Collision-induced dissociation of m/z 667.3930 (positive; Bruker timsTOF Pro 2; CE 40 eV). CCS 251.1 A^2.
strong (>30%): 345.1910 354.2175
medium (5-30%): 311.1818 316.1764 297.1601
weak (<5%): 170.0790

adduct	[2M+Na]+
formula	C16H26N4O3
rdbe	6
name	4-[1-(2,2,5,5-tetramethyloxolane-3-carbonyl)piperidin-4-yl]-4,5-dihydro-1H-1,2,4-triazol-5-one
smiles	CC1(C)CC(C(=O)N2CCC(n3cn[nH]c3=O)CC2)C(C)(C)O1
